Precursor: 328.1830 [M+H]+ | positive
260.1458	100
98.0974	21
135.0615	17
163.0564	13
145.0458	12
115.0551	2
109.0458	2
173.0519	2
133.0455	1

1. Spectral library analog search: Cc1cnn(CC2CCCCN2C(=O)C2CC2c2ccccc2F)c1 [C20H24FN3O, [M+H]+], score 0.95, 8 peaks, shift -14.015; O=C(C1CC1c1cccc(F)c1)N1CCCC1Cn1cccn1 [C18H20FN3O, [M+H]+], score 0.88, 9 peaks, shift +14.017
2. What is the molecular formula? C19H22FN3O
3. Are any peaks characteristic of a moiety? 109.0458 = fluorobenzyl
4. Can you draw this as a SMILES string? c1(C2CC2C(=O)N2CCCCC2Cn2cccn2)ccc(F)cc1
5. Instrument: Bruker timsTOF Pro 2
6. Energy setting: 40 eV
7. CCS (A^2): 182.3
